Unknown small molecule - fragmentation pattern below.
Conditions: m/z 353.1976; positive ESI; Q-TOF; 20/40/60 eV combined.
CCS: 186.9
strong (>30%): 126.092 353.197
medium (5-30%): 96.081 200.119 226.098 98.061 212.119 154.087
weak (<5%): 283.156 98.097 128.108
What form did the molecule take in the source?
[M+H]+
Candidate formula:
C20H24N4O2
What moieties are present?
amide; tertiary amine; benzene ring; morpholine; pyrazole
2D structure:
O=C(CN1CCOCC12CC2)Nc1cc(C2CC2)nn1-c1ccccc1
Library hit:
N-(3-cyclopropyl-1-phenyl-1H-pyrazol-5-yl)-2-{7-oxa-4-azaspiro[2.5]octan-4-yl}acetamide
